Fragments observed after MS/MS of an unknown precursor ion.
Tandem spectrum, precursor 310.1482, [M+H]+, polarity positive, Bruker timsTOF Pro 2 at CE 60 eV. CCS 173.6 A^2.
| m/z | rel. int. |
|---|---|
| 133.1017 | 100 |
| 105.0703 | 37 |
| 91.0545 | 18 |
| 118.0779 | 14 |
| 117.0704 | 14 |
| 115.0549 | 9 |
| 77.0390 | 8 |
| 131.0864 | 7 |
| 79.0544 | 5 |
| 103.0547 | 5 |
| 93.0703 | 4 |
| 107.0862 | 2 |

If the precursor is [M+H]+, then M = 310.1482 - 1.0073 = 309.1409 Da.
24 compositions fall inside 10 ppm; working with C16H23NO3S (+3.4 ppm; RDBE 6).
Annotated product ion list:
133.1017 C10H13+, loss of C6H11NO3S
118.0779 C9H10+, loss of C7H14NO3S
117.0704 C9H9+, loss of C7H15NO3S
115.0549 C9H7+, loss of C7H17NO3S
105.0703 C8H9+, loss of C8H15NO3S
91.0545 C7H7+, loss of C9H17NO3S; benzyl/tropylium
77.0390 C6H5+, loss of C10H19NO3S; phenyl
The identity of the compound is Cc1cc(C)c(CC(=O)NC2CCS(=O)(=O)C2C)c(C)c1, formula C16H23NO3S.
Isomers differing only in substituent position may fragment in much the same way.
